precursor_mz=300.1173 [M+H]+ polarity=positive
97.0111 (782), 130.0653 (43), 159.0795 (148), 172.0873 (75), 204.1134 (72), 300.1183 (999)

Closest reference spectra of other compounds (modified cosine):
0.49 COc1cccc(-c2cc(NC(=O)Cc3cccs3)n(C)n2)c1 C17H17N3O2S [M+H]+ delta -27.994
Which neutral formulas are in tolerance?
C13H18FN3O2S (-1.2 ppm), C16H17N3OS (+2.6 ppm), C10H17ClF3N5 (-8.1 ppm), C17H18NO2P (+8.4 ppm); 32 CHNOPSFCl formulas within 10 ppm
Suggest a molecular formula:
C16H17N3OS
Major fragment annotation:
204.1134 C11H14N3O+; 172.0873 C10H10N3+; 97.0111 C5H5S+
What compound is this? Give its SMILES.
OCCn1nc(-c2ccccc2)cc1NCc1ccsc1
Instrument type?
Bruker timsTOF Pro 2
Energy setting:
stepped 20/40/60 eV
Collision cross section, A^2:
175.8
